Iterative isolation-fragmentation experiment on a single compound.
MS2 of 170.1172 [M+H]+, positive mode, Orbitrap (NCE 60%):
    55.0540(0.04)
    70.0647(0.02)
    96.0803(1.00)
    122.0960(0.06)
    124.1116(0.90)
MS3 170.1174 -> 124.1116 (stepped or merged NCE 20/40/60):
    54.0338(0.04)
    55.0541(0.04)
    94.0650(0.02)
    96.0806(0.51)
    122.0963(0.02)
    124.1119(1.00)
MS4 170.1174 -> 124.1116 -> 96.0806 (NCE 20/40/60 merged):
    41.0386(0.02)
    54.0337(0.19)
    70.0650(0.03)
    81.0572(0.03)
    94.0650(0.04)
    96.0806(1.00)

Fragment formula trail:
C9H16NO2+ -(CH2O2)-> C8H14N+ -(C2H4)-> C6H10N+
1. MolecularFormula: C9H15NO2
2. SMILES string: O=C(O)C1CCCC2CCCN21
3. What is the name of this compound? Octahydroindolizine-5-carboxylic acid
